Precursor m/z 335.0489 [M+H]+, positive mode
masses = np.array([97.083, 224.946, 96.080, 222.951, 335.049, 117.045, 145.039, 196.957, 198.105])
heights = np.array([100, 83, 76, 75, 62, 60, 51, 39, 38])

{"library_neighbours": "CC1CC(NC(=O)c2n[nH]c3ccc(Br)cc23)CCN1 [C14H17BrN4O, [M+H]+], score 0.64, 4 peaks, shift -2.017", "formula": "C14H15BrN4O", "fragments": "222.951 C8H4BrN2O+; 198.105 C12H12N3+; 145.039 C8H5N2O+; 117.045 C7H5N2+; 96.080 C6H10N+", "smiles": "NC1CC12CC(NC(=O)c1cccn3ncc(Br)c13)C2", "instrument": "Bruker timsTOF Pro 2", "collision_energy": "stepped 20/40/60 eV", "ccs": "160.5"}
